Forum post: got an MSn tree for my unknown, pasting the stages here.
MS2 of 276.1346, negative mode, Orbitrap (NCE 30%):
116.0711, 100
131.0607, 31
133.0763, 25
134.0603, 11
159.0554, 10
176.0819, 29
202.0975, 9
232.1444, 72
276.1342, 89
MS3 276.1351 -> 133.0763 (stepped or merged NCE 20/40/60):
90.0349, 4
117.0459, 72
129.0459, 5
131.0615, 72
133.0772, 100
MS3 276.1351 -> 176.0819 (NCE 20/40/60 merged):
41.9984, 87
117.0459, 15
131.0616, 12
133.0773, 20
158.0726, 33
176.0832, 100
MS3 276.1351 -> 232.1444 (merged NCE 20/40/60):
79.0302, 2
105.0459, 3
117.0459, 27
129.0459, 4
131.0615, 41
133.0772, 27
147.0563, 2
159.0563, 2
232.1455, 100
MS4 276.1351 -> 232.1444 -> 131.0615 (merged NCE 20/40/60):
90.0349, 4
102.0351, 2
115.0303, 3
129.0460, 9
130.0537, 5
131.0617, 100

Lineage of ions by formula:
C14H18N3O3- -(C6H9NO3)-> C8H9N2-
C14H18N3O3- -(C5H8O2)-> C9H10N3O-
C14H18N3O3- -(CO2)-> C13H18N3O- -(C5H11NO)-> C8H7N2-
1. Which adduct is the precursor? [M-H]-
2. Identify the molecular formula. C14H19N3O3
3. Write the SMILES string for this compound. O=C(O)CCCCNC(=O)C1CCc2ncncc2C1
